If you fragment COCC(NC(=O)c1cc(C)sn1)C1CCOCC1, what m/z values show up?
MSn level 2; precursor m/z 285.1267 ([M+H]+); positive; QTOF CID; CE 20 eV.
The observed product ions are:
m=81.071 i=33; m=93.070 i=64; m=111.081 i=131; m=125.017 i=45;
m=126.001 i=131; m=143.028 i=109; m=143.107 i=51; m=155.028 i=98;
m=199.053 i=38; m=235.090 i=42; m=253.101 i=999; m=285.127 i=192
Ion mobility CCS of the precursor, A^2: 165.6
